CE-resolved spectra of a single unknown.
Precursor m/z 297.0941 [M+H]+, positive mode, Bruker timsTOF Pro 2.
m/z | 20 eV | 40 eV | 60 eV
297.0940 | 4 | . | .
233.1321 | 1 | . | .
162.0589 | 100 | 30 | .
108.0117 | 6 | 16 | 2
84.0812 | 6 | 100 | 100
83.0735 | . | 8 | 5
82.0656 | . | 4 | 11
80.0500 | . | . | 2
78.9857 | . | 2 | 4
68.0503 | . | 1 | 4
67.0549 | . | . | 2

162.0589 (C6H12NO2S+) is most intense at low collision energy but is overtaken by 84.0812 (C5H10N+) at high collision energy.
fragments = 162.0589 C6H12NO2S+, 108.0117 C2H6NO2S+, 84.0812 C5H10N+, 82.0656 C5H8N+
formula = C10H20N2O4S2
smiles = CC1(S(=O)(=O)NC2CCCN(S(C)(=O)=O)C2)CC1
name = N-(1-methanesulfonylpiperidin-3-yl)-1-methylcyclopropane-1-sulfonamide
